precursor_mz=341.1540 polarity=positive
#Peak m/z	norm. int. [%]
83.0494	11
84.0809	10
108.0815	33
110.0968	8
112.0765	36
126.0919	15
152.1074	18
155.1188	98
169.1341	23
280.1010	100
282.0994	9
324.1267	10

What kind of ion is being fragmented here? [M+H]+. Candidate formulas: C14H18F2N6O2 (+2.3 ppm), C16H24N2O4S (+3.1 ppm), C9H19ClF2N10 (+4.8 ppm), C12H17F5N6 (+9.5 ppm); 59 CHNOPSFCl formulas within 10 ppm. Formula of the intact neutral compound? C16H24N2O4S. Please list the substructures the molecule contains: amide; sulfone; methoxy; tertiary amine; benzene ring; piperidine. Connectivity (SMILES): C1CC(CC(N)=O)CCN1CCS(=O)(=O)c1cccc(OC)c1. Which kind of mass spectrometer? Bruker timsTOF Pro 2. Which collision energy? 40 eV. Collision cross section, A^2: 183.1.
